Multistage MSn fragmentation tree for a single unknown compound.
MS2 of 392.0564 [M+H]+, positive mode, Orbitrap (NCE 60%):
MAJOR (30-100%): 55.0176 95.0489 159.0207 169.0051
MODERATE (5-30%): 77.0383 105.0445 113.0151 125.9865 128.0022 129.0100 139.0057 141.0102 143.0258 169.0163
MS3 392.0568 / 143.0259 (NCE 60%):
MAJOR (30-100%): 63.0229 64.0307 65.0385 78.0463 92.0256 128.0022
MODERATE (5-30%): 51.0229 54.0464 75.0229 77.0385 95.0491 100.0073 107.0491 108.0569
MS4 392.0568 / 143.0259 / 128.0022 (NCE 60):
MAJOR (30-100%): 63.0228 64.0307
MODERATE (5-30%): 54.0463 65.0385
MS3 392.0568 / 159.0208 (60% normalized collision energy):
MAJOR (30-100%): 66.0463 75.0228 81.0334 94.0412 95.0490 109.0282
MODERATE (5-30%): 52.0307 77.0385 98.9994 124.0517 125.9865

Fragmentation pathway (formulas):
C18H16Cl2N3O3+, minus C11H8ClN3O2 gives C7H8ClO+, minus CH3 gives C6H5ClO+
Molecular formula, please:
C18H15Cl2N3O3
Structural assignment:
c1(-c2cccc(Cl)c2)noc(CCNC(=O)c2ccc(Cl)c(OC)c2)n1
